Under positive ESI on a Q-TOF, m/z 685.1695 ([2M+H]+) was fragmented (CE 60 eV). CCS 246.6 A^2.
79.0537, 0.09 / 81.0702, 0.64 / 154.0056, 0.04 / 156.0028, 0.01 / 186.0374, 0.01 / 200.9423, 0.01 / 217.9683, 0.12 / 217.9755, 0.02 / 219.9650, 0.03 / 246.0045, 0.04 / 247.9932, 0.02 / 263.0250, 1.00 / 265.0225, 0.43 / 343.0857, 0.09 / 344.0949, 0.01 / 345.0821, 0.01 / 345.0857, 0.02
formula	C15H19ClN2O3S
precursor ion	C30H39Cl2N4O6S2+
smiles	CN(C)S(=O)(=O)c1cc(C(=O)NC2(C)CC=CC2)ccc1Cl
